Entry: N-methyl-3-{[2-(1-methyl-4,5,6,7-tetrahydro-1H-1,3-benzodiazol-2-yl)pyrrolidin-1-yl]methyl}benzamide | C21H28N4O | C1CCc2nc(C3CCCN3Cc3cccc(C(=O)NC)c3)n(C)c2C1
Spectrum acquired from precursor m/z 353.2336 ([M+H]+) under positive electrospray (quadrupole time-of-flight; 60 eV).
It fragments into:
mz: [79.054, 91.055, 109.076, 119.050, 120.081, 137.108, 148.076, 161.107, 177.139]
intensity: [6, 27, 10, 100, 13, 51, 75, 6, 11]
ann: ["C6H7+", "C7H7+", "C6H9N2+", "C8H7O+", "C8H10N+", "C8H13N2+", "C9H10NO+", "C10H13N2+", "C11H17N2+"]
CCS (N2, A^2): 179.4
